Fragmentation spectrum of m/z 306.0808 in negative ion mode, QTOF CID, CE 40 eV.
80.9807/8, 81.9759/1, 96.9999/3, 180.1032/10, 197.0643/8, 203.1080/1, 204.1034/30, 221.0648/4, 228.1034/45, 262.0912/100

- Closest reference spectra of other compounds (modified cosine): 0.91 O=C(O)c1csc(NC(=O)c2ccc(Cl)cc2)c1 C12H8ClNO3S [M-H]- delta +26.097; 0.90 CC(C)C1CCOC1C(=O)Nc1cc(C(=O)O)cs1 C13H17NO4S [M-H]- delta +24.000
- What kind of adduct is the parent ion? [M-H]-
- Formula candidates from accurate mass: C15H17NO4S (+0.8 ppm), C13H19F2NOS2 (+1.5 ppm), C15H14FNO5 (+8.1 ppm); 47 CHNOPSFCl formulas within 10 ppm
- Molecular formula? C15H17NO4S
- Top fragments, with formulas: 262.0912 C14H16NO2S-; 180.1032 C10H14NO2-; 80.9807 C4HS-
- Functional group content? carboxylic acid; amide; thiophene
- Write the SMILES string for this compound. O=C(O)c1csc(NC(=O)C23CC4CC(CC(C4)O2)C3)c1
